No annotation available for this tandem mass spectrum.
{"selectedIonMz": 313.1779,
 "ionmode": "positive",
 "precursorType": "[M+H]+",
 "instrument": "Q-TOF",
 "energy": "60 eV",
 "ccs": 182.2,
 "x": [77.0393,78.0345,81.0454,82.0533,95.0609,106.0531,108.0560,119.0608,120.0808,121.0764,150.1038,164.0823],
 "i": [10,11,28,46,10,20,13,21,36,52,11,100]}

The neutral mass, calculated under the [M+H]+ assumption, is 313.1779 - 1.0073 = 312.1706 Da.
At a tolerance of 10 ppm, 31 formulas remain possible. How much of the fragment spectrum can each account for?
C13H21FN6O2 -1.2 ppm, 100%
C16H20N6O +2.4 ppm, 100%
C14H25N4O2P -2.8 ppm, 100%
C15H25ClN4O -3.4 ppm, 100%
C13H24N6OS -8.4 ppm, 100%
Candidate C16H20N6O preferred (+2.4 ppm, RDBE 10); candidates such as C13H21FN6O2 achieve the same coverage only with more heteroatom kinds.
Observed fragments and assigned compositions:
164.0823 C8H10N3O+, loss of C8H11N3
121.0764 C7H9N2+, loss of C9H12N4O
119.0608 C7H7N2+, loss of C9H14N4O
108.0560 C5H6N3+, loss of C11H15N3O
106.0531 C6H6N2+, loss of C10H15N4O
82.0533 C4H6N2+, loss of C12H15N4O
81.0454 C4H5N2+, loss of C12H16N4O
These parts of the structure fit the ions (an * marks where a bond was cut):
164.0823 *C(=O)NC1CCc2nccn2C1
121.0764 *C1CCc2nccn2C1
119.0608 *C1CCc2nccn2C1
106.0531 *CCc1nccn1C*
All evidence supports C16H20N6O with the connectivity O=C(NC1CCc2nccn2C1)c1ccc(N2CCCC2)nn1.
